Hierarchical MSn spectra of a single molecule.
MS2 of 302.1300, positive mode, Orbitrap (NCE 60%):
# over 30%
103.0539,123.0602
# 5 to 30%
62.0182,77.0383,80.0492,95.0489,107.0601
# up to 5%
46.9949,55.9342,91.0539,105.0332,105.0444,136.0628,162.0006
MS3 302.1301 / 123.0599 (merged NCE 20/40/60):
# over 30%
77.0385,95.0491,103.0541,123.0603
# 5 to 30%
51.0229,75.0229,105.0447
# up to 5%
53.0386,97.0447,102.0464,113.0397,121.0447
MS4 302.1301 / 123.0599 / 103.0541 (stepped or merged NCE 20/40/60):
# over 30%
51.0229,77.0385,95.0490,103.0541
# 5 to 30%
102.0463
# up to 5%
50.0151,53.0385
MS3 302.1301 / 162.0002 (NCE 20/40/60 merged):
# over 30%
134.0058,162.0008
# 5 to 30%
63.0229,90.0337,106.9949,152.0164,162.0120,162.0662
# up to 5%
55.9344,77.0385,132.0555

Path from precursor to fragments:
C16H17FN3O2+, minus C8H9N3O2 gives C8H8F+, minus FH gives C8H7+
Adduct: [M+H]+
Formula: C16H16FN3O2
Smiles: O=C(NCCc1ccc(F)cc1)c1cc2c(nn1)CCOC2
Name: N-[2-(4-fluorophenyl)ethyl]-5H,7H,8H-pyrano[4,3-c]pyridazine-3-carboxamide
